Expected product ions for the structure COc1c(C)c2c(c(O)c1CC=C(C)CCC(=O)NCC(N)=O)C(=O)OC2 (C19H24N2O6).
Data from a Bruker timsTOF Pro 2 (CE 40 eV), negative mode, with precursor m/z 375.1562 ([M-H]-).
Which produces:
Dominant: 191.035 245.082. Intermediate: 173.061 201.092 203.035 205.050 217.086 231.067 375.154. Minor: 179.034 216.115 259.098.
CCS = 188.9
